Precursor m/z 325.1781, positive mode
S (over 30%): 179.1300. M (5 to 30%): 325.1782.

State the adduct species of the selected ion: [M+H]+
Possible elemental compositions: C14H29FN2OS2 (+0.9 ppm), C16H25ClN4O (-2.7 ppm), C17H20N6O (+3.0 ppm), C19H26F2S (-4.6 ppm), C16H24N2O5 (+7.1 ppm); 34 CHNOPSFCl formulas within 10 ppm
MolecularFormula: C17H20N6O
Annotate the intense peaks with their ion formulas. 179.1300 C9H15N4+
Resolved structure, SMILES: c1ccc(-c2noc(CN3CCCC(Cn4cncn4)C3)n2)cc1
Identity: 1-[(3-phenyl-1,2,4-oxadiazol-5-yl)methyl]-3-[(1H-1,2,4-triazol-1-yl)methyl]piperidine
Instrument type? Bruker timsTOF Pro 2
CE: 20 eV
Collision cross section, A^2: 178.0
